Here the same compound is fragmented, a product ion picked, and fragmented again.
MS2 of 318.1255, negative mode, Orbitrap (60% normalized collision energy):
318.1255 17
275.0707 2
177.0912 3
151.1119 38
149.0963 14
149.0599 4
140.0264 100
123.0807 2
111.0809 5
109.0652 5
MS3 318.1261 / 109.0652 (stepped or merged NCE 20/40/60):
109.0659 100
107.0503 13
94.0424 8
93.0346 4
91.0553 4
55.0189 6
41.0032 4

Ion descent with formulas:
C18H21ClNO2-, minus C11H12ClNO gives C7H9O-
So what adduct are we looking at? [M-H]-
Give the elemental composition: C18H22ClNO2
SMILES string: Cc1ccc(NC(=O)C23CCC(C)(C(=O)C2)C3(C)C)cc1Cl
